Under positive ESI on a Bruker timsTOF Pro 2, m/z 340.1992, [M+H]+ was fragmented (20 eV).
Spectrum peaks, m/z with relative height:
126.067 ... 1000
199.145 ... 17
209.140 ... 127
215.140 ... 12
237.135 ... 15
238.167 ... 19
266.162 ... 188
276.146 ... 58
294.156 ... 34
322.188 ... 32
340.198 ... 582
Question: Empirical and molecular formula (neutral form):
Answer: C15H25N5O4
Question: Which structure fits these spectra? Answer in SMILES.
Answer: CCOCC(=O)NC1CCCCN(Cc2nn(C)c(=O)n2C)C1=O
